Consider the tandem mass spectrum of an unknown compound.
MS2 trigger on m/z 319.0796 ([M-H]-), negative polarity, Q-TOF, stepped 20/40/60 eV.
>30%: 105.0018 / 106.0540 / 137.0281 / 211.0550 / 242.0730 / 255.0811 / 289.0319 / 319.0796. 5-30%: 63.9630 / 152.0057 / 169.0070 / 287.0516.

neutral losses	CH4O (methanol) to 287.0516
formula	C12H20N2O4S2
smiles	COC(C)CS(=O)(=O)Nc1ccccc1N=S(C)(C)=O
